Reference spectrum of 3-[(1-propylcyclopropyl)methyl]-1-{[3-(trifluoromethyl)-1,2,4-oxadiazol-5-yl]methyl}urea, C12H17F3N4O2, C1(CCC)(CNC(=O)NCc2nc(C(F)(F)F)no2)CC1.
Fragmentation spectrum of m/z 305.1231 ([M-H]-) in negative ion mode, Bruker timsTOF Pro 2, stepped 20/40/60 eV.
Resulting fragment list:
x: 68.997; height: 3; ann: CF3- / x: 71.026; height: 20; ann: C2H3N2O- / x: 96.021; height: 16; ann: C3H2N3O- / x: 103.011; height: 3; ann: C3HF2N2- / x: 111.018; height: 18; ann: C2H2F3N2- / x: 126.011; height: 4; ann: C4HFN3O- / x: 146.017; height: 52; ann: C4H2F2N3O- / x: 166.023; height: 100; ann: C4H3F3N3O- / x: 167.118; height: 7; ann: C9H15N2O- / x: 171.996; height: 25; ann: C5F2N3O2- / x: 192.003; height: 74; ann: C5HF3N3O2- / x: 262.117; height: 26 / x: 305.124; height: 48; ann: C12H16F3N4O2-
